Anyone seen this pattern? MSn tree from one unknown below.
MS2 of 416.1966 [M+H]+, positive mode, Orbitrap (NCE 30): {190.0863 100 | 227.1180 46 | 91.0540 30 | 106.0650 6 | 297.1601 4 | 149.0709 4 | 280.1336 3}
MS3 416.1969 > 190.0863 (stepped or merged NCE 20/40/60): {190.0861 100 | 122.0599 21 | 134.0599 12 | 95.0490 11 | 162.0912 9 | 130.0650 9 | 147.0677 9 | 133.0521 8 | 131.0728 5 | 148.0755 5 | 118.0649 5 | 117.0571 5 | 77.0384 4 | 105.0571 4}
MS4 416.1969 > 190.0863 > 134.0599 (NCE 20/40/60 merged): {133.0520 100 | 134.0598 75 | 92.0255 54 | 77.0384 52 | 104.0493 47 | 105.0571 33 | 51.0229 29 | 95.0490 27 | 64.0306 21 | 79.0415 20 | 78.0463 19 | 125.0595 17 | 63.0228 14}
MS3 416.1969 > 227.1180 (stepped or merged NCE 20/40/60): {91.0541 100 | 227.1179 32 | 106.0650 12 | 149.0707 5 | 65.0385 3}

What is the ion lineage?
C25H26N3O3+ -(C14H14N2O)-> C11H12NO2+ -(C3H4O)-> C8H8NO+
C25H26N3O3+ -(C11H11NO2)-> C14H15N2O+
{"formula": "C25H25N3O3", "smiles": "COc1ccc(N2CC(NC(=O)N(Cc3ccccc3)c3ccccc3)CC2=O)cc1"}
